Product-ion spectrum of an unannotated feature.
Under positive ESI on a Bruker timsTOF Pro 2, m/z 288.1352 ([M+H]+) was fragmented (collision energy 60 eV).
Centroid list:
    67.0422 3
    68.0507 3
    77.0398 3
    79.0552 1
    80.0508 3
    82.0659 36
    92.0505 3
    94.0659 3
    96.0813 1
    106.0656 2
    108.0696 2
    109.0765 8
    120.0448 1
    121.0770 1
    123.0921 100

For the [M+H]+ case the neutral comes to 288.1352 - 1.0073 = 287.1279 Da.
27 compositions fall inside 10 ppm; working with C15H17N3O3 (+3.2 ppm; RDBE 9).
How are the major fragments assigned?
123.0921 C7H11N2+, loss of C8H7NO3
109.0765 C6H9N2+, loss of C9H9NO3
94.0659 C6H8N+, loss of C9H10N2O3
77.0398 C6H5+, loss of C9H13N3O3; phenyl
Substructures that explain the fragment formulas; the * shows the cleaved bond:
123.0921 *Cc1c(C)nn(C)c1C
109.0765 *c1c(C)nn(C)c1C
94.0659 *Nc1ccc(*)cc1
77.0398 *c1ccc(*)cc1
Compound: Cc1nn(C)c(C)c1CC(=O)Nc1ccc(C(=O)O)cc1; Formula: C15H17N3O3
